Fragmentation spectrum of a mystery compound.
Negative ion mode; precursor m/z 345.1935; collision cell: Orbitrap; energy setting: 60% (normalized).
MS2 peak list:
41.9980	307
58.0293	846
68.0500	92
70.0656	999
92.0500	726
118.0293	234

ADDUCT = [M-H]-
PRECURSOR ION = C18H25N4O3-
DIAGNOSTIC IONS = 41.9980 = cyanate
FORMULA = C18H26N4O3
RDBE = 8
SMILES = c1cc(C(=O)NC(C)C)ccc1NC(=O)N1CCCN(C(C)=O)CC1
